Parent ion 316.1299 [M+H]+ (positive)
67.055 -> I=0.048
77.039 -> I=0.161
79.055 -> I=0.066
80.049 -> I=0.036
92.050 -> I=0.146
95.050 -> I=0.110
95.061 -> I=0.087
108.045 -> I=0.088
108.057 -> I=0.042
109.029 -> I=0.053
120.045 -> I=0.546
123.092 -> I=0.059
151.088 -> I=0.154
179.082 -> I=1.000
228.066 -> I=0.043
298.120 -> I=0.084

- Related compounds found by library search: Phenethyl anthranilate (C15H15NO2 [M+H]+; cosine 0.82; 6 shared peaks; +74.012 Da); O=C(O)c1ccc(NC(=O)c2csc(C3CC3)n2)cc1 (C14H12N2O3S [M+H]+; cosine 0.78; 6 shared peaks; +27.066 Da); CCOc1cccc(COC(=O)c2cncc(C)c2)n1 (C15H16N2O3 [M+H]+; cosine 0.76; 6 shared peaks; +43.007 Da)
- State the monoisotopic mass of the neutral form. 315.1219
- Based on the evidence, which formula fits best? C16H17N3O4
- What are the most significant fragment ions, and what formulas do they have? 179.082 C9H11N2O2+; 120.045 C7H6NO+; 77.039 C6H5+
- Anyone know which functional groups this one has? carboxylic acid, amide, benzene ring
- Proposed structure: CCc1n[nH]c(=O)c(C(=O)Nc2ccc(C(=O)O)cc2)c1CC
- Proposed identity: 4-(5,6-diethyl-3-oxo-2,3-dihydropyridazine-4-amido)benzoic acid
- MS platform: Bruker timsTOF Pro 2
- Energy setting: 40 eV
- Collision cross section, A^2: 176.0
